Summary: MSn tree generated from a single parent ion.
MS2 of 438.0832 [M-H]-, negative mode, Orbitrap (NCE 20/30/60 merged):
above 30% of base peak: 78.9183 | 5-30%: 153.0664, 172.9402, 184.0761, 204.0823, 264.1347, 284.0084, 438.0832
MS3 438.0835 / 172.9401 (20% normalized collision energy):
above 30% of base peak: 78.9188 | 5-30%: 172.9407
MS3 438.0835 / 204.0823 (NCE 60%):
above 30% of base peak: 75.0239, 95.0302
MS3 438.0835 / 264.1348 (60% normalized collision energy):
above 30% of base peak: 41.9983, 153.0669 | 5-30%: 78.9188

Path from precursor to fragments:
C19H22BrFN3O3-, minus C13H19N3O3 gives C6H3BrF-
C19H22BrFN3O3-, minus C6H4BrF gives C13H18N3O3-
- Elemental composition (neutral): C19H23BrFN3O3
- Which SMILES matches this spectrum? CC1CCNC(=O)C1NC(=O)C1CCCCN1C(=O)c1ccc(Br)c(F)c1
